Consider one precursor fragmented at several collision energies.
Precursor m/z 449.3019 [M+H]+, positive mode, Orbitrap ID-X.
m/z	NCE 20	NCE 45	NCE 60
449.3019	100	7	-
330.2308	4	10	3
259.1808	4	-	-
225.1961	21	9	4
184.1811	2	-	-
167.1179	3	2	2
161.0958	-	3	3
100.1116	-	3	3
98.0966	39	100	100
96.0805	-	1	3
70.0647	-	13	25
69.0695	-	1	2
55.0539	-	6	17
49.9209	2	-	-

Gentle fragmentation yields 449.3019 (C26H37N6O+) as the main ion, while stronger fragmentation makes 98.0966 (C6H12N+) the main ion.
Q: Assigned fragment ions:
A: 330.2308 C18H28N5O+; 98.0966 C6H12N+; 70.0647 C4H8N+; 55.0539 C4H7+
Q: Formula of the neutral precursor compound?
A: C26H36N6O
Q: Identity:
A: 1-{4-[4-(1-METHYLPIPERIDIN-4-YL)PIPERAZINE-1-CARBONYL]PYRIDIN-2-YL}-3-PHENYLPIPERAZINE
Q: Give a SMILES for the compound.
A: CN1CCC(N2CCN(C(=O)c3ccnc(N4CCNC(c5ccccc5)C4)c3)CC2)CC1
